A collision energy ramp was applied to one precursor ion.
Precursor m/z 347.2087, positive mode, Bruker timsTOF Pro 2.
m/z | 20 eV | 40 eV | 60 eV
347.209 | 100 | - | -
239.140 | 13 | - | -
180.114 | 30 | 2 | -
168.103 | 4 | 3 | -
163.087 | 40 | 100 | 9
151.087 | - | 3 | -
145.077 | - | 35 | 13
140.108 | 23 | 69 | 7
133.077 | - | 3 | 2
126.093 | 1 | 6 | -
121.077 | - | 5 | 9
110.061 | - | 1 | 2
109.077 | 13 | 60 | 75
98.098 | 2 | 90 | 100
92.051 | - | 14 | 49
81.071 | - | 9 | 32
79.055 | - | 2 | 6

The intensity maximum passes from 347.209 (C18H27N4O3+) at low energy to 98.098 (C6H12N+) at high energy.
Anyone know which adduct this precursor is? [M+H]+. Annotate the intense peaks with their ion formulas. 239.140 C12H19N2O3+, 180.114 C9H14N3O+, 163.087 C9H11N2O+, 145.077 C9H9N2+, 140.108 C8H14NO+, 109.077 C6H9N2+, 98.098 C6H12N+, 92.051 C6H6N+. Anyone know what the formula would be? C18H26N4O3. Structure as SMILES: CC(=O)NC(C(=O)NCCC(=O)Nc1cccc(C)n1)C1CCCC1.
